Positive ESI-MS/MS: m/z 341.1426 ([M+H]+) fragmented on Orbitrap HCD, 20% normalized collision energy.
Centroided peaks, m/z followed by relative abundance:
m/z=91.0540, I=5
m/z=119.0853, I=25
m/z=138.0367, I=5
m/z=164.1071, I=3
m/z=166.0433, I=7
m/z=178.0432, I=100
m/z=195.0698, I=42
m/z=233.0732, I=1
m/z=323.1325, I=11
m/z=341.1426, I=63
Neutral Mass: 340.1358
Diagnostic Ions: 91.0540 = benzyl/tropylium
Formula: C18H20N4OS
Rdbe: 11
Smiles: CCC(C(=O)NCCc1csc(-n2cccn2)n1)c1ccccc1
